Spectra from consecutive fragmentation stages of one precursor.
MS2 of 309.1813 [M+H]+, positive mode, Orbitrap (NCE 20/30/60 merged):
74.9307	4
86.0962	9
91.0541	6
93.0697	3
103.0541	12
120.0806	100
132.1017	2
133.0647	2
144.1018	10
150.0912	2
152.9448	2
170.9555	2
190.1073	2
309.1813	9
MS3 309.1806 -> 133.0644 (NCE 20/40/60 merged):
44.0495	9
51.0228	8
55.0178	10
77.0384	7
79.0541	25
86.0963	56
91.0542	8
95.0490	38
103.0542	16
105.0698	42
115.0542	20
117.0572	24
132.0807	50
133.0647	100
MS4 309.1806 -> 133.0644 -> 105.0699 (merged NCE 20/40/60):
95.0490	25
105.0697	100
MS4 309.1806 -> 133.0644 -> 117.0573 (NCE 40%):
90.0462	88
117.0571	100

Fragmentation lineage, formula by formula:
C16H25N2O4+ -(C7H16N2O3)-> C9H9O+ -(CO)-> C8H9+
Question: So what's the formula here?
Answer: C16H24N2O4
Question: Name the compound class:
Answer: Organic acids and derivatives > Peptidomimetics > Hybrid peptides
Question: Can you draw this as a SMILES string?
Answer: CC(C)CC(NC(=O)C(O)C(N)Cc1ccccc1)C(=O)O
Question: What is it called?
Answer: Bestatin
